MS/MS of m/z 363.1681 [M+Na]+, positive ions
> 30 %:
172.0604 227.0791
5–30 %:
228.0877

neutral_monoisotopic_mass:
340.1787
Which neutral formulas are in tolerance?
C20H24N2O3 (+0.5 ppm), C15H25ClN6O (+3.1 ppm), C19H29ClO3 (-4.8 ppm); 21 CHNOPSFCl formulas within 5 ppm
Formula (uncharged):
C20H24N2O3
Functional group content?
amide, benzene ring
Propose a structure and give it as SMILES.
O=C(C)Nc1cccc(NC(=O)C(C)Oc2ccc(C(C)C)cc2)c1
Known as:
N-[3-(acetylamino)phenyl]-2-(4-isopropylphenoxy)propanamide
Instrument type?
Orbitrap ID-X
Energy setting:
NCE 60
